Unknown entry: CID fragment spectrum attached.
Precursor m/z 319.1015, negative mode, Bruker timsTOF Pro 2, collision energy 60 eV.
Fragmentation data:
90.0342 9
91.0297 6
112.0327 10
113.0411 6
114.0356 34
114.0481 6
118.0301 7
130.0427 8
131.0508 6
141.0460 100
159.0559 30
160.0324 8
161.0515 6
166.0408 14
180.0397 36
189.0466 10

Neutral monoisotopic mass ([M-H]-): 319.1015 + 1.0073 = 320.1088 Da
formula_candidates=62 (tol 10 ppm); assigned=C15H14F2N4O2; error=+0.9 ppm; rdbe=10
Proposed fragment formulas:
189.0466 C10H6FN2O-, loss of C5H7FN2O
166.0408 C10H4N3-, loss of C5H9F2NO2
161.0515 C9H6FN2-, loss of C6H7FN2O2
159.0559 C9H7N2O-, loss of C6H6F2N2O
141.0460 C9H5N2-, loss of C6H8F2N2O2
Observed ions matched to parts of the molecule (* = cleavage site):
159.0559 *Oc1cccc(-c2n[nH]cc2*)c1
141.0460 *c1cccc(-c2n[nH]cc2*)c1
The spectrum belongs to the C15H14F2N4O2 compound CC(C#N)CNC(=O)c1c[nH]nc1-c1cccc(OC(F)F)c1.
